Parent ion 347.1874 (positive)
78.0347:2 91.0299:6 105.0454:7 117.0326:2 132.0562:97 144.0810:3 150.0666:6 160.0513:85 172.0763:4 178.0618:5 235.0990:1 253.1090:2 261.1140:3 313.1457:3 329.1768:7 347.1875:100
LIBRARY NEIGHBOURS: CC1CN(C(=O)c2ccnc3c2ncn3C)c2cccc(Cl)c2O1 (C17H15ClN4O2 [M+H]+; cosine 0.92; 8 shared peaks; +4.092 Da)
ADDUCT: [M+H]+
FORMULA: C21H22N4O
GROUPS: amide; benzene ring; pyridine; imidazole
SMILES: N1(C(=O)c2ccnc3c2ncn3C)c2ccccc2C2(C)CCCCC12
INSTRUMENT: Bruker timsTOF Pro 2
COLLISION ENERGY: stepped 20/40/60 eV
CCS: 186.6
